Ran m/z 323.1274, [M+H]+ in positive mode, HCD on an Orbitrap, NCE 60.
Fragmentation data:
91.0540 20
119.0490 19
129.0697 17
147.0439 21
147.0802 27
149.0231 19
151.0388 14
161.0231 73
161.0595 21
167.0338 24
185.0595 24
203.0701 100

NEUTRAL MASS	322.1205
PRECURSOR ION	C20H19O4+
FRAGMENTS	203.0701 C12H11O3+; 185.0595 C12H9O2+; 161.0595 C10H9O2+; 161.0231 C9H5O3+; 147.0802 C10H11O+; 147.0439 C9H7O2+; 119.0490 C8H7O+; 91.0540 C7H7+
DIAGNOSTIC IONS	147.0439 = coumaroyl acylium; 91.0540 = benzyl/tropylium
FORMULA	C20H18O4
RDBE	12
CLASS	Phenylpropanoids and polyketides / Linear 1,3-diarylpropanoids
NP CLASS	Shikimates and Phenylpropanoids; Flavonoids; Chalcones
GROUPS	ketone, phenol, benzene ring
SMILES	CC1(C)C=Cc2c(ccc(C(=O)C=Cc3ccc(O)cc3)c2O)O1
NAME	Isobavachromene
